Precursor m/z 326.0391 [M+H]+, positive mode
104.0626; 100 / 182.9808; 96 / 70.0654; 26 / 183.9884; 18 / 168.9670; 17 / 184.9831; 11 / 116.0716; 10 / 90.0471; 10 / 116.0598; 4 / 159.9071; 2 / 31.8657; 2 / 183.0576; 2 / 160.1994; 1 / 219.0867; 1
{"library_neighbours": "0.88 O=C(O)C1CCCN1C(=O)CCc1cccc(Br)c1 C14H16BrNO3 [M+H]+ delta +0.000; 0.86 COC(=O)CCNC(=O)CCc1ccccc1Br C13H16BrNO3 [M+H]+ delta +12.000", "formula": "C14H16BrNO3", "name": "1-[3-(2-bromophenyl)propanoyl]pyrrolidine-2-carboxylic acid", "smiles": "O=C(O)C1CCCN1C(=O)CCc1ccccc1Br", "instrument": "Bruker timsTOF Pro 2", "collision_energy": "40 eV", "ccs": "160.0"}
